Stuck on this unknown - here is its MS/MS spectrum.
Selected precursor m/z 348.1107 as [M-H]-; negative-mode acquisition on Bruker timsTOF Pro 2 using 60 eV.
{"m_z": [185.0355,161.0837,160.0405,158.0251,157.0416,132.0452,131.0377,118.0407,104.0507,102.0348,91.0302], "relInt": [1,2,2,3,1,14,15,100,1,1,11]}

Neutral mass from [M-H]-: 348.1107 + 1.0073 = 349.1180 Da.
Entry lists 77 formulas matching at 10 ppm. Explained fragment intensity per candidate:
C18H15N5O3 +1.4 ppm, 100%
C15H16FN5O4 -1.9 ppm, 100%
C16H20N3O4P -3.3 ppm, 100%
C13H16ClN9O +3.8 ppm, 100%
C17H20ClN3O3 -3.8 ppm, 100%
Rather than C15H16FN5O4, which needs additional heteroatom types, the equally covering C18H15N5O3 is selected (+1.4 ppm, RDBE 14).
Peak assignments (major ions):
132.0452 C8H6NO-, loss of C10H8N4O2
118.0407 C6H4N3-, loss of C12H10N2O3
91.0302 C5H3N2-, loss of C13H11N3O3
Structural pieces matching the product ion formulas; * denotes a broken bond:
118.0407 *Nc1ncccc1C#N
91.0302 *Nc1ncccc1*
Spectrum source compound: N#Cc1cccnc1NCCNC(=O)c1ccc(-c2ccco2)[nH]c1=O, C18H15N5O3.
